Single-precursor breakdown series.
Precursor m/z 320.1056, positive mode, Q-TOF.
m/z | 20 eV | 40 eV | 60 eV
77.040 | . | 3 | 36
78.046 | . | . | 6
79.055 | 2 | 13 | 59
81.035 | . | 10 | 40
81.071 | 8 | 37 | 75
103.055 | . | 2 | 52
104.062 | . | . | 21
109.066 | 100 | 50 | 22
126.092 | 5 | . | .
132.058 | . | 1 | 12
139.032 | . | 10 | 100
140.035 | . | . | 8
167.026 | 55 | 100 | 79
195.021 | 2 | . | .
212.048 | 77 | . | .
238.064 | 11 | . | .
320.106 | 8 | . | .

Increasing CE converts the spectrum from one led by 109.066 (C7H9O+) to one led by 139.032 (C8H8Cl+).
Q: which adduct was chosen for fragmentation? [M+H]+. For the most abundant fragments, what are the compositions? 238.064 C12H13ClNO2+; 212.048 C10H11ClNO2+; 167.026 C9H8ClO+; 139.032 C8H8Cl+; 109.066 C7H9O+; 103.055 C8H7+; 81.071 C6H9+; 81.035 C5H5O+. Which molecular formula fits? C17H18ClNO3. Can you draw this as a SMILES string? CC(Cc1ccco1)NC(=O)Cc1cc(Cl)cc2c1OCC2.
